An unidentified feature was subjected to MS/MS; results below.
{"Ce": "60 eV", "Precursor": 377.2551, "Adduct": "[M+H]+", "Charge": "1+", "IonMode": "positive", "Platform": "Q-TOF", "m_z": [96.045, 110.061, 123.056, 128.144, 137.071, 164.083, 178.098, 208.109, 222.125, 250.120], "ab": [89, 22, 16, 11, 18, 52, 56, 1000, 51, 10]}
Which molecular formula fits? C20H32N4O3
Which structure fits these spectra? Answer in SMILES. c1(=O)[nH]c(N2CCOCC2)nc(C)c1CCC(=O)N1CCCC(CC)CC1
What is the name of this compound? 5-[3-(4-ethylazepan-1-yl)-3-oxopropyl]-6-methyl-2-(morpholin-4-yl)-3,4-dihydropyrimidin-4-one
